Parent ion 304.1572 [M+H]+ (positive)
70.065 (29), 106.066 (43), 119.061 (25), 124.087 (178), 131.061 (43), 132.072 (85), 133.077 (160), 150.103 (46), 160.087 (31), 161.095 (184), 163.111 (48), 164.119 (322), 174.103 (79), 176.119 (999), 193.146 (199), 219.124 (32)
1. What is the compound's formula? C15H18FN5O
2. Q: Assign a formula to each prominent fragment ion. 219.124 C11H15N4O+, 160.087 C9H10N3+, 133.077 C8H9N2+, 131.061 C8H7N2+, 124.087 C6H10N3+
3. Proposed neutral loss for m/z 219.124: C4H4FN
4. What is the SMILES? CN(C)c1ccc(C2CCCN2C(=O)c2cc(F)c[nH]2)nn1
5. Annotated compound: 6-[1-(4-fluoro-1H-pyrrole-2-carbonyl)pyrrolidin-2-yl]-N,N-dimethylpyridazin-3-amine
6. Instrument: Bruker timsTOF Pro 2
7. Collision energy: 40 eV
8. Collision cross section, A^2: 170.0
